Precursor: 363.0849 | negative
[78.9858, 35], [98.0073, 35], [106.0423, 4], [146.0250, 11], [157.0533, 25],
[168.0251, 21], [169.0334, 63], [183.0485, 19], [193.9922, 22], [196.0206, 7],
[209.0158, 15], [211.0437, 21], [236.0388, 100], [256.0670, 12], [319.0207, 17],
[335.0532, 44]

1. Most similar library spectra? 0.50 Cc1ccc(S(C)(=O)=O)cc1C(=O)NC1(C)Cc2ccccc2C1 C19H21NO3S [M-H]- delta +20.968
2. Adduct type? [M-H]-
3. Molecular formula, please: C17H20N2O3S2
4. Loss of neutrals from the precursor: C2H4 (ethylene) to 335.0532
5. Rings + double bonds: 9
6. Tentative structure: Cc1csc(C2(NC(=O)c3cc(S(C)(=O)=O)ccc3C)CCC2)n1
7. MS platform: Bruker timsTOF Pro 2
8. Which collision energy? 40 eV
9. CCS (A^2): 190.3
